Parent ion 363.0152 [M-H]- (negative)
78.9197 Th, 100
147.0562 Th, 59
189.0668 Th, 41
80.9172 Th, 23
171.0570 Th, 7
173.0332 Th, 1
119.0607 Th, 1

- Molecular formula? C16H14BrFN2O2
- What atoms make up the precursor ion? C16H13BrFN2O2-
- Product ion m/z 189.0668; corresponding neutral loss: C6H4BrF
- List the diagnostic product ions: 78.9197 = bromide
- What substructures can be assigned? amide; benzene ring; aryl fluoride; aryl bromide
- Write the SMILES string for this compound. Cc1cc(NC(=O)c2ccc(F)cc2Br)ccc1NC(C)=O
- Any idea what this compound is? 2-bromo-N-(4-acetamido-3-methylphenyl)-4-fluorobenzamide
- Instrument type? Bruker timsTOF Pro 2
- Energy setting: 40 eV
- CCS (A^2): 179.5
